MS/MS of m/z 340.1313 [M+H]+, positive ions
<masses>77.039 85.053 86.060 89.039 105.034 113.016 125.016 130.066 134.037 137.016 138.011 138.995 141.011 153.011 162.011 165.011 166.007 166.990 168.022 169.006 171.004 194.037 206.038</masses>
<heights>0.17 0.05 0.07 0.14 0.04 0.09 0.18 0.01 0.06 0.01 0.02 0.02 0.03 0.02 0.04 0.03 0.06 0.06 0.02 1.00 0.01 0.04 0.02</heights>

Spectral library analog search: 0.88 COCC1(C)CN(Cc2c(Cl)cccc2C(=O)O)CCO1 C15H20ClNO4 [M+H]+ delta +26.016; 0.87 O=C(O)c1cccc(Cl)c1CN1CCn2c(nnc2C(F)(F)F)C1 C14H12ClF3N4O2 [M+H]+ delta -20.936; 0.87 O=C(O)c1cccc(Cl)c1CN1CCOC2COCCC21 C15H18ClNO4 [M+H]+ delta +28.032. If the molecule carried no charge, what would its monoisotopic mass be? 339.1237. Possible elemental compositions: C17H22ClNO4 (+0.8 ppm), C21H16F3N (+1.6 ppm), C14H19FN5O2P (-5.9 ppm), C20H18FNO3 (-9.0 ppm); 59 CHNOPSFCl formulas within 10 ppm. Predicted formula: C17H22ClNO4. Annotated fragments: 169.006 C8H6ClO2+; 166.990 C8H4ClO2+; 166.007 C8H5ClNO+; 125.016 C7H6Cl+; 113.016 C6H6Cl+; 89.039 C7H5+; 86.060 C4H8NO+; 77.039 C6H5+. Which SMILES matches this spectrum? O1CCN(Cc2c(Cl)cccc2C(=O)O)C(CC2CCCO2)C1. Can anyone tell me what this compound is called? 3-chloro-2-({3-[(oxolan-2-yl)methyl]morpholin-4-yl}methyl)benzoic acid. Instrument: Bruker timsTOF Pro 2. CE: 60 eV. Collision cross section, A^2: 167.6.
